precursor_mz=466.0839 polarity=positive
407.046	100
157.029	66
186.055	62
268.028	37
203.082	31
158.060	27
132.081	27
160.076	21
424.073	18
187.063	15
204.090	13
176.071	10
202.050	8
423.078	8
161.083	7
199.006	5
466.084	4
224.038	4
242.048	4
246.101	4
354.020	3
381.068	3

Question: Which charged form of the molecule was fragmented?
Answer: [M+H]+
Question: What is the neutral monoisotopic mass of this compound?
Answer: 465.0761
Question: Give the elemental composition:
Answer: C20H20ClN3O6S
Question: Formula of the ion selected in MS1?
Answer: C20H21ClN3O6S+
Question: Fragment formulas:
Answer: 424.073 C18H19ClN3O5S+; 407.046 C18H16ClN2O5S+; 381.068 C17H18ClN2O4S+; 224.038 C10H10NO3S+; 203.082 C11H11N2O2+; 186.055 C11H8NO2+; 160.076 C10H10NO+; 158.060 C10H8NO+
Question: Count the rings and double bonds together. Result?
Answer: 12
Question: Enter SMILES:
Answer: O=S(=O)(Nc1cc(Cl)ccc1OC)c1cc(-c2c(C)noc2NC(C)=O)ccc1OC
Question: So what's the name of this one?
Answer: N-(4-{3-[(5-CHLORO-2-METHOXYPHENYL)SULFAMOYL]-4-METHOXYPHENYL}-3-METHYL-1,2-OXAZOL-5-YL)ACETAMIDE
Question: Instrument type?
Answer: Orbitrap ID-X
Question: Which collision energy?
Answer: NCE 20
